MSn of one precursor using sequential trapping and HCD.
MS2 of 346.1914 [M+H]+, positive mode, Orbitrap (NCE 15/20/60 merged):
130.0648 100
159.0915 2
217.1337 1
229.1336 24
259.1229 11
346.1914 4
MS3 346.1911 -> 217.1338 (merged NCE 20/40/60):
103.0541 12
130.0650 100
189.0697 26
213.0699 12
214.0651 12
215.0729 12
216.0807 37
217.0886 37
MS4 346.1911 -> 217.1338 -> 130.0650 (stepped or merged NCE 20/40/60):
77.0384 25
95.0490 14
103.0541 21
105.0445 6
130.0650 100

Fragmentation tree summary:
C22H24N3O+ -(C9H7N)-> C13H17N2O+ -(C4H9NO)-> C9H8N+
1. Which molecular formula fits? C22H23N3O
2. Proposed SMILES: CCCC(=O)N(Cc1cccc2[nH]ccc12)Cc1cccc2[nH]ccc12
